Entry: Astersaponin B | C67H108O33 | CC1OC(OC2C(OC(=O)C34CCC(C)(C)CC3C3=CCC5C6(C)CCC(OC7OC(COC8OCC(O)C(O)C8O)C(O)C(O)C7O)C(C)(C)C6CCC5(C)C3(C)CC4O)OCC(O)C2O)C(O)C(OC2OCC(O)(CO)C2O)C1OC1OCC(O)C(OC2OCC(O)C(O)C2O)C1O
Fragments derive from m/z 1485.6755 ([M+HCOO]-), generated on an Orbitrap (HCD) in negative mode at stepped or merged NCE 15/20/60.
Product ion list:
(71.0135 : 89); (73.0291 : 51); (85.0291 : 100); (89.0243 : 43); (113.0241 : 54); (115.0396 : 57); (131.0347 : 58)
